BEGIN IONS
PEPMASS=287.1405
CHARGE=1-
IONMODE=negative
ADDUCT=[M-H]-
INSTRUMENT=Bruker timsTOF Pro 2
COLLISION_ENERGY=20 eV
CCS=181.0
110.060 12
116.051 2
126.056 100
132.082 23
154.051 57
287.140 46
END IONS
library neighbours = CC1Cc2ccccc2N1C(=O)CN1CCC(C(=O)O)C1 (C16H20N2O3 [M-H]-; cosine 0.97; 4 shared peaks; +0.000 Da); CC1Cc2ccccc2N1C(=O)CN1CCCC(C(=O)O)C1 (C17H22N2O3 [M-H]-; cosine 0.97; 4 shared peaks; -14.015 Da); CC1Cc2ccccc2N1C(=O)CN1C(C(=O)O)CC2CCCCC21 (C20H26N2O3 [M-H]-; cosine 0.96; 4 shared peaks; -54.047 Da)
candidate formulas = C16H20N2O3 (+1.3 ppm), C12H24F3O2P (+4.1 ppm), C11H20F4N2O2 (+5.9 ppm), C14H17FN6 (-7.3 ppm); 20 CHNOPSFCl formulas within 10 ppm
formula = C16H20N2O3
fragments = 154.051 C7H8NO3-; 132.082 C9H10N-; 126.056 C6H8NO2-; 110.060 C6H8NO-
smiles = CC1Cc2ccccc2N1C(=O)CN1CCCC1C(=O)O
